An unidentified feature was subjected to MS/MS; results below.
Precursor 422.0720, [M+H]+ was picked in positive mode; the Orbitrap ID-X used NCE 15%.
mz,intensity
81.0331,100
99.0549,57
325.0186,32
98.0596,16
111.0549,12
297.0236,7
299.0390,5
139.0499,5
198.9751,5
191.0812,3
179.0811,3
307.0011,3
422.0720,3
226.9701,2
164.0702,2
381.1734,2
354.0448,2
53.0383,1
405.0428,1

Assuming [M+H]+, what neutral mass results? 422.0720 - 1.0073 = 421.0647 Da.
Elemental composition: C18H20BrN3O4, +2.4 ppm, RDBE 10.
Fragment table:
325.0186 C13H14BrN2O3+, loss of C5H7NO
299.0390 C12H16BrN2O2+, loss of C6H5NO2
297.0236 C12H14BrN2O2+, loss of C6H7NO2
198.9751 C8H8BrO+, loss of C10H13N3O3
139.0499 C6H7N2O2+, loss of C12H14BrNO2
111.0549 C5H7N2O+, loss of C13H14BrNO3
99.0549 C4H7N2O+, loss of C14H14BrNO3
98.0596 C5H8NO+, loss of C13H13BrN2O3
81.0331 C5H5O+, loss of C13H16BrN3O3
Give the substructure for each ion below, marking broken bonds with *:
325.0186 *C(=O)CC(C)=NNC(=O)COc1ccc(C)cc1Br
299.0390 *CC(C)=NNC(=O)COc1ccc(C)cc1Br
297.0236 *CC(C)=NNC(=O)COc1ccc(C)cc1Br
198.9751 *COc1ccc(C)cc1Br
The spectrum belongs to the C18H20BrN3O4 compound CC(CC(=O)NCc1ccco1)=NNC(=O)COc1ccc(C)cc1Br.
Without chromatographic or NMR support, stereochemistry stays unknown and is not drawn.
